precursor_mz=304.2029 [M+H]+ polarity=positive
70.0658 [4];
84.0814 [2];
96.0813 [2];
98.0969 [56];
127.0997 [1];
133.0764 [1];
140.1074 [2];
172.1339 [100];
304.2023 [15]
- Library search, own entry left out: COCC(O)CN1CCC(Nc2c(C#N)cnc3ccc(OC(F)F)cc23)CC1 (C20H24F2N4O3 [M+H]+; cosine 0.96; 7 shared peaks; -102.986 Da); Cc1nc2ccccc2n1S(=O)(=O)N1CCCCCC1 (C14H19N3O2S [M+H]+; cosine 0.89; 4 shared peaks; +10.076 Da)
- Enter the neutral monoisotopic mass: 303.1947
- Formulas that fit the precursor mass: C17H25N3O2 (+3.1 ppm), C12H26ClN7 (+5.9 ppm), C12H25F4N3O (+7.4 ppm), C14H29N3O2S (-8.0 ppm), C14H26F5N (-9.6 ppm); 11 CHNOPSFCl formulas within 10 ppm
- Composition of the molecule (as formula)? C17H25N3O2
- Composition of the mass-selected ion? C17H26N3O2+
- Canonical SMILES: COCC(O)CN1CCC(n2c(C)nc3ccccc32)CC1
- Which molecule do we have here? (2S)-1-methoxy-3-[4-(2-methyl-1H-1,3-benzodiazol-1-yl)piperidin-1-yl]propan-2-ol
- Instrument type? Bruker timsTOF Pro 2
- CE: 20/40/60 eV combined
- Collision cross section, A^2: 179.5
